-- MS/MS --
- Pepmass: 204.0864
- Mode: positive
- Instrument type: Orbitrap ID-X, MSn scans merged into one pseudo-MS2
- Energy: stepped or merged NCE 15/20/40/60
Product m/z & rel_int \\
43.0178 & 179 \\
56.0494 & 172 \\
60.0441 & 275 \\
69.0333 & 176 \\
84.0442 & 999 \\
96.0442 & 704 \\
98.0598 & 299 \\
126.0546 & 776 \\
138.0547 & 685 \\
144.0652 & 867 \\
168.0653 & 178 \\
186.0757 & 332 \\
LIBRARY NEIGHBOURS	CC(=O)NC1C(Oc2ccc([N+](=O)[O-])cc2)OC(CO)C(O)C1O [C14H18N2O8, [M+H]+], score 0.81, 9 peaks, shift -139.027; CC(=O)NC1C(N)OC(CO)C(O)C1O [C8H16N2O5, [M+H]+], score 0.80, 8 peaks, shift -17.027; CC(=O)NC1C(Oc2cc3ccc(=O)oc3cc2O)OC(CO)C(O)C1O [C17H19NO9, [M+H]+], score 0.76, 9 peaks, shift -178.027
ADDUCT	[M+H-H2O]+
FORMULA	C8H15NO6
FRAGMENTS	144.0652 C6H10NO3+; 138.0547 C7H8NO2+; 126.0546 C6H8NO2+; 96.0442 C5H6NO+; 84.0442 C4H6NO+
CLASS	Organic oxygen compounds / Organooxygen compounds
GROUPS	amide; aldehyde; alcohol
SMILES	CC(=O)NC(C=O)C(O)C(O)C(O)CO
REPORTED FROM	Phaseolus vulgaris, Homo sapiens
